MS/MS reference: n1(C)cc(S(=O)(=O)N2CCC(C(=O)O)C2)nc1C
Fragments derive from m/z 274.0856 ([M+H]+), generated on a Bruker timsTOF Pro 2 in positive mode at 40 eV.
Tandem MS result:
74.007	4
95.061	51
101.017	3
111.056	3
114.056	3
115.033	9
159.023	100
177.034	16
